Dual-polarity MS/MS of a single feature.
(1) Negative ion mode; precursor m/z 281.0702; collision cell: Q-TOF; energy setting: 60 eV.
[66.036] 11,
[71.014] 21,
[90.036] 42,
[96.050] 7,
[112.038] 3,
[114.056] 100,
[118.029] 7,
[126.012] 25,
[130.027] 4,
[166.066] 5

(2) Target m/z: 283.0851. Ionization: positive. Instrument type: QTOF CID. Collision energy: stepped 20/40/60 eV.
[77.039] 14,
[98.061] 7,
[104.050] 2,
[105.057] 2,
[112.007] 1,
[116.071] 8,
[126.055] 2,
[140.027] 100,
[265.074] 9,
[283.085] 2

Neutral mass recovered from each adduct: 282.0775 from 281.0702 as [M-H]-; 282.0778 from 283.0851 as [M+H]+.
formula: C13H15ClN2O3
fragments: from the [M-H]- precursor, 126.012 C6H5ClN-; 114.056 C5H8NO2-; 90.036 C6H4N-; 71.014 C3H3O2-; 66.036 C4H4N-
smiles: O=C(CNc1ccccc1Cl)NC1CC(C(=O)O)C1
